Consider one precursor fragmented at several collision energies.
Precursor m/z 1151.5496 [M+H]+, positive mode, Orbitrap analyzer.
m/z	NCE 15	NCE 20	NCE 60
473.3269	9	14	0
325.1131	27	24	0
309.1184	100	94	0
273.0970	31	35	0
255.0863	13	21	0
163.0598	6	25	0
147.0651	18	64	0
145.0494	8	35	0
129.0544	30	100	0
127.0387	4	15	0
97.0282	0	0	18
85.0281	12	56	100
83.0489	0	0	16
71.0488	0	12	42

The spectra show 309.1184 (C12H21O9+) as the strongest signal at low energy, with 85.0281 (C4H5O2+) taking its place at high energy.
Which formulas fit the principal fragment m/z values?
473.3269 C29H45O5+; 325.1131 C12H21O10+; 309.1184 C12H21O9+; 273.0970 C12H17O7+; 163.0598 C6H11O5+; 147.0651 C6H11O4+; 145.0494 C6H9O4+; 129.0544 C6H9O3+
Molecular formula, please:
C54H86O26
Best-matching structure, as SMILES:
CC1OC(OC2C(CO)OC(OCC3OC(OC(=O)C45CCC6(C)C(=CCC7C8(C)CC(O)C(O)C(C)(C(=O)O)C8CCC76C)C4CC(C)(C)CC5O)C(OC4OC(CO)C(O)C(O)C4O)C(O)C3O)C(O)C2O)C(O)C(O)C1O
